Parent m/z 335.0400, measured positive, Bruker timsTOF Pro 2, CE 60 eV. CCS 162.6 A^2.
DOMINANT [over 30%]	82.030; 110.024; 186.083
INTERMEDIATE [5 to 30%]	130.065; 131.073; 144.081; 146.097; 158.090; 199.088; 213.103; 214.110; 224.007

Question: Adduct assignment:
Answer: [M+H]+
Question: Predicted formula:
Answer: C15H15BrN2O2
Question: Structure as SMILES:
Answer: Cc1cc(Br)c2c(c1)CCCN2C(=O)c1coc(C)n1
Question: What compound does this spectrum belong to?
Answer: 8-bromo-6-methyl-1-(2-methyl-1,3-oxazole-4-carbonyl)-1,2,3,4-tetrahydroquinoline
